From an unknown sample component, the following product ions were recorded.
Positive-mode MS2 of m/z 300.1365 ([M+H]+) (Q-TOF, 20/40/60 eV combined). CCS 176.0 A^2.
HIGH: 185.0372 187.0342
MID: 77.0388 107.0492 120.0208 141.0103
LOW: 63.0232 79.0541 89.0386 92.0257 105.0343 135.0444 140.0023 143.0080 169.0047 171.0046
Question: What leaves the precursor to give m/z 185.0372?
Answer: C6H13NO
Question: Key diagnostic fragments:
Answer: 107.0492 = hydroxybenzyl; 77.0388 = phenyl
Question: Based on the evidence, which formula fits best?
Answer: C15H22ClNO3
Question: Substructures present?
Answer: alcohol, methoxy, secondary amine, benzene ring, aryl chloride
Question: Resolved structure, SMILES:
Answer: COc1c(Cl)cc(CNC2CCC(O)CC2)cc1OC
